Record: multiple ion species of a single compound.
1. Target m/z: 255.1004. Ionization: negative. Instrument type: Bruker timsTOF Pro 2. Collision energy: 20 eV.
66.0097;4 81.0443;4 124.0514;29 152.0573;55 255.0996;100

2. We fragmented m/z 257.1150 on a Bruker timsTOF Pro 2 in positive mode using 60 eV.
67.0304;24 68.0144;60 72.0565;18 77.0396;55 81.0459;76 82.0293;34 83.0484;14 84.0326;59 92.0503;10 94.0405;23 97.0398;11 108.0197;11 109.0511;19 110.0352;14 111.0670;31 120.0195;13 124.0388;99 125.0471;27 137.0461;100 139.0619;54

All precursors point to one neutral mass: 256.1077 from 255.1004 as [M-H]-, 256.1077 from 257.1150 as [M+H]+.
Provide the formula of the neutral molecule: C12H12N6O
Assign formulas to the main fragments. from the [M+H]+ precursor, 111.0670 C4H7N4+, 94.0405 C4H4N3+, 81.0459 C4H5N2+, 77.0396 C6H5+, 67.0304 C3H3N2+
Molecule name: N3-methyl-4-(3-phenyl-1,2,4-oxadiazol-5-yl)-1H-pyrazole-3,5-diamine
Connectivity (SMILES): CNc1n[nH]c(N)c1-c1nc(-c2ccccc2)no1
